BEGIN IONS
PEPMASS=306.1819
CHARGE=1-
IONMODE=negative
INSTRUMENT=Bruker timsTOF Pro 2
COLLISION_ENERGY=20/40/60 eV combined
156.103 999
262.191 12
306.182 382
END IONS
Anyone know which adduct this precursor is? [M-H]-. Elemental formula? C16H25N3O3. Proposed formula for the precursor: C16H24N3O3-. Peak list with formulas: 156.103 C8H14NO2-. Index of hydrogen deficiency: 6. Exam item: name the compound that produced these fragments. 4-methyl-1-[2-(1,3,5-trimethyl-1H-pyrazol-4-yl)acetamido]cyclohexane-1-carboxylic acid. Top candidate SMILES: O=C(O)C1(NC(=O)Cc2c(C)nn(C)c2C)CCC(C)CC1.
